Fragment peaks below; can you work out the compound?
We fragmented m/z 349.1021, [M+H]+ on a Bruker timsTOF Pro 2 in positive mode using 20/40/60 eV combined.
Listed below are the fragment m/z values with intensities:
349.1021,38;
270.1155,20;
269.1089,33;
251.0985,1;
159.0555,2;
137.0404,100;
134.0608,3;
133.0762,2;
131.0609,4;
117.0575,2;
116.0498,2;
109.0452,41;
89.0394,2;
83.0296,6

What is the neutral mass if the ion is [M+H]+? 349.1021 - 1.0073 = 348.0948 Da.
Accurate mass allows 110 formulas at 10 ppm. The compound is C17H17FN2O3S (+1.2 ppm, 10 rings plus double bonds).
Reading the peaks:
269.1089 C16H14FN2O+, loss of CH4O2S
137.0404 C8H6FO+, loss of C9H12N2O2S
131.0609 C8H7N2+, loss of C9H11FO3S
109.0452 C7H6F+, loss of C10H12N2O3S; fluorobenzyl
Spectrum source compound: Cc1cc(C(=O)Nc2cccc3c2CCN3S(C)(=O)=O)ccc1F, C17H17FN2O3S.
